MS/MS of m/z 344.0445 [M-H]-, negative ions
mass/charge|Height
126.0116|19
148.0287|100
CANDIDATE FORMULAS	C16H12ClN3O4 (+0.4 ppm), C11H15ClF3N3O2S (-2.3 ppm), C14H8F5N3O2 (-5.5 ppm), C16H15Cl2F2NO (+5.5 ppm), C9H16F5NO3S2 (+7.5 ppm); 105 CHNOPSFCl formulas within 10 ppm
FORMULA	C16H12ClN3O4
GROUPS	amide; benzene ring; aryl chloride
SMILES	Cn1c(=O)oc2cc(NC(=O)C(=O)Nc3cccc(Cl)c3)ccc21
INSTRUMENT	Bruker timsTOF Pro 2
COLLISION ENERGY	60 eV
CCS	196.4
